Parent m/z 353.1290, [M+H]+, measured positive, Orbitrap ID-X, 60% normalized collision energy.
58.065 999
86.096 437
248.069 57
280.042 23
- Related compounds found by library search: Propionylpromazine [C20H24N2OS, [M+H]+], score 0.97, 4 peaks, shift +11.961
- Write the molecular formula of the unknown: C18H19F3N2S
- Identify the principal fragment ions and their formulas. 248.069 C14H9F3N+, 86.096 C5H12N+, 58.065 C3H8N+
- m/z 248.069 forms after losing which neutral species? C4H11NS
- Into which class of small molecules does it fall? Benzothiazines / Phenothiazines
- Annotated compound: triflupromazine
- Structure, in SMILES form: CN(C)CCCN1c2ccccc2Sc2ccc(C(F)(F)F)cc21
